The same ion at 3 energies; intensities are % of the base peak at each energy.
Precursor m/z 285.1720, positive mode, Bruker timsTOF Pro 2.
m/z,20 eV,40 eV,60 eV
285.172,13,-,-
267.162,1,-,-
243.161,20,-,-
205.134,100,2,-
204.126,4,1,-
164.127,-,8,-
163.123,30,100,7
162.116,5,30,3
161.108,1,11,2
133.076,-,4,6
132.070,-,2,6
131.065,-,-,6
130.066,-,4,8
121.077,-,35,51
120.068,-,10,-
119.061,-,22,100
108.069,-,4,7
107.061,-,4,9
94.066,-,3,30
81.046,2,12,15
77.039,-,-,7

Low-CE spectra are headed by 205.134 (C12H17N2O+); high-CE spectra are headed by 119.061 (C7H7N2+).
- Anyone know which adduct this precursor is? [M+H]+
- Exercise: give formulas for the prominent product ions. 243.161 C14H19N4+, 205.134 C12H17N2O+, 163.123 C10H15N2+, 162.116 C10H14N2+, 161.108 C10H13N2+, 121.077 C7H9N2+, 119.061 C7H7N2+, 94.066 C6H8N+
- Best-fit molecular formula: C16H20N4O
- SMILES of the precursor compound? CC(=O)N1CC(C)CN(Cc2cc[nH]n2)c2ccccc21
- Assigned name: 1-{3-methyl-5-[(1H-pyrazol-3-yl)methyl]-2,3,4,5-tetrahydro-1H-1,5-benzodiazepin-1-yl}ethan-1-one
